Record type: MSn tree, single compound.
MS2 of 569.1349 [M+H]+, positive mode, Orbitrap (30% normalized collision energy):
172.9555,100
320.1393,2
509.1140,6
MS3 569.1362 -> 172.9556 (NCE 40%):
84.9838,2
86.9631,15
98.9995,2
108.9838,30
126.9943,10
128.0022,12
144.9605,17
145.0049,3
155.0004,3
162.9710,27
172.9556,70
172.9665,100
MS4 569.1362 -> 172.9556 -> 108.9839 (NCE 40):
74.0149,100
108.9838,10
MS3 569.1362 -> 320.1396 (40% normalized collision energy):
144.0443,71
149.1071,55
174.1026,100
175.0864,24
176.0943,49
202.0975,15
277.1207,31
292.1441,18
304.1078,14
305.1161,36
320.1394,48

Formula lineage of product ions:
C28H27Cl2N4O5+ -(C21H24N4O4)-> C7H3Cl2O+ -(CHClO)-> C6H2Cl+
C28H27Cl2N4O5+ -(C9H9Cl2NO3)-> C19H18N3O2+
{"formula": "C28H26Cl2N4O5", "smiles": "COC(=O)C(Cc1ccc(-n2c(=O)c3cc(N(C)C)ccc3n(C)c2=O)cc1)NC(=O)c1c(Cl)cccc1Cl", "name": "Carotegrast methyl"}
